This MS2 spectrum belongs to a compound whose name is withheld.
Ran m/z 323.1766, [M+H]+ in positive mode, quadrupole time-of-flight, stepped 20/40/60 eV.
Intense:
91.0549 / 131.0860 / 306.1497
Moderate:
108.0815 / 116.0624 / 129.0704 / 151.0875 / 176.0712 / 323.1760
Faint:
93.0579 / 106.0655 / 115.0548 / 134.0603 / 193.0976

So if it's [M+H]+, the molecule itself is 323.1766 - 1.0073 = 322.1693 Da.
For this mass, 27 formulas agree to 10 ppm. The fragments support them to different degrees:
C17H23FN2O3 +0.2 ppm, 83%
C13H22N8S +1.6 ppm, 89%
C20H22N2O2 +3.7 ppm, 100%
C15H23ClN6 +6.4 ppm, 93%
C17H26N2O2S -6.8 ppm, 83%
The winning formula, C20H22N2O2, shows a +3.7 ppm deviation and RDBE 11.
Key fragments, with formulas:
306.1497 C20H20NO2+, loss of ammonia (H3N)
176.0712 C10H10NO2+, loss of C10H13N
131.0860 C10H11+, loss of C10H12N2O2
116.0624 C9H8+, loss of C11H15N2O2
91.0549 C7H7+, loss of C13H16N2O2; benzyl/tropylium
The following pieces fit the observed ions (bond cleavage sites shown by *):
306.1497 *C(=O)c1cccc(NC(=O)CC2CCCc3ccccc32)c1C
176.0712 *CC(=O)Nc1cccc(C(*)=O)c1C
131.0860 *C1CCCc2ccccc21
116.0624 *CCCc1ccccc1*
The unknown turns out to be 2-methyl-3-[2-(1,2,3,4-tetrahydronaphthalen-1-yl)acetamido]benzamide; its formula is C20H22N2O2 and its SMILES is Cc1c(NC(=O)CC2CCCc3ccccc32)cccc1C(N)=O.
Mirror-image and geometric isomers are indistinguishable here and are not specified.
